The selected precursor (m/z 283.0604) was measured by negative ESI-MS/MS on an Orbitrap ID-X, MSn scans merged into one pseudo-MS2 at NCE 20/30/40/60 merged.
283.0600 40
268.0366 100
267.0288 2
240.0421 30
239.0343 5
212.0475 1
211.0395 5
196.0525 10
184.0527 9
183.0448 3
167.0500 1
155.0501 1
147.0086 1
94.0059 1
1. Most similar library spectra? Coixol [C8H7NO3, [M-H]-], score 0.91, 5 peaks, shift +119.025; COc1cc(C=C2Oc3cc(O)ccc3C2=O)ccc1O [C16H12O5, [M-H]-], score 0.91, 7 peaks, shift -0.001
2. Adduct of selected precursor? [M-H]-
3. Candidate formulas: C9H15ClF2N4S (+1.0 ppm), C16H12O5 (-2.8 ppm), C6H14Cl2N8O (+3.2 ppm); 22 CHNOPSFCl formulas within 5 ppm
4. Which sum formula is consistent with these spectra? C16H12O5
5. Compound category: Phenylpropanoids and polyketides > Isoflavonoids > Isoflav-2-enes
6. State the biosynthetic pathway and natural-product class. Shikimates and Phenylpropanoids / Isoflavonoids
7. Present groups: phenol; methoxy; benzene ring
8. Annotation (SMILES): COc1cc2c(=O)c(-c3ccc(O)cc3)coc2cc1O
9. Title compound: Glycitein
10. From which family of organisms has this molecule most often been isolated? Fabaceae
